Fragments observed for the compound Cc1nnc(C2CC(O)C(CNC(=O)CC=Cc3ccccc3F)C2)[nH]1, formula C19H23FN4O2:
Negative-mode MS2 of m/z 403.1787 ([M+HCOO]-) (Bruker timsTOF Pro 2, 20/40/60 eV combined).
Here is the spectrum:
dominant (30-100%): [357.1733 [C19H22FN4O2-]]
intermediate (5-30%): [115.0555 [C9H7-], 135.0618 [C9H8F-], 178.0988 [C9H12N3O-], 221.1048 [C10H13N4O2-]]
minor (0-5%): [176.0828 [C9H10N3O-], 337.1669 [C19H21N4O2-]]
